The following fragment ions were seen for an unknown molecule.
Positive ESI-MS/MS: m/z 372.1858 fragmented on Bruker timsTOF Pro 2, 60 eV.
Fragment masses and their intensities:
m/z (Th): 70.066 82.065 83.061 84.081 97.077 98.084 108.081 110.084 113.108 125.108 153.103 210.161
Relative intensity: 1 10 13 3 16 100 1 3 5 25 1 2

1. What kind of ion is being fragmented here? [M+H]+
2. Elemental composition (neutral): C19H25N5OS
3. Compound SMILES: CC(C(=O)NC1CC1)N1CCN(Cc2nnc(-c3ccccc3)s2)CC1
